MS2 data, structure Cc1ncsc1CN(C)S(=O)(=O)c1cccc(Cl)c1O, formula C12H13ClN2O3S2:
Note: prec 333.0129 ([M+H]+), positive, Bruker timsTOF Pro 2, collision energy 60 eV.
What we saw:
73.010(9);
98.999(6);
100.021(100);
112.021(13);
113.030(32);
127.033(8)
Collision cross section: 169.4
